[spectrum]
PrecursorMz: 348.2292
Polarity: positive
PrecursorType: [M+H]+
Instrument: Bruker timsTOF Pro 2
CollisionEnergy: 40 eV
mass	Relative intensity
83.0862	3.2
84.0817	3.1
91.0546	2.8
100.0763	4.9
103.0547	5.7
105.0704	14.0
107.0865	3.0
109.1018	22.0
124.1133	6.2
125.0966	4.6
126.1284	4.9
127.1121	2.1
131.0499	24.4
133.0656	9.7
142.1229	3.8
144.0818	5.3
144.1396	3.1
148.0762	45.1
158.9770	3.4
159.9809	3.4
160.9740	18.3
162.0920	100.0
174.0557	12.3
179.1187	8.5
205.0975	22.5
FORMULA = C19H29N3O3
SMILES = CNC(=O)c1cccc(CCNC(=O)NCC2CC(C)OC(C)C2)c1
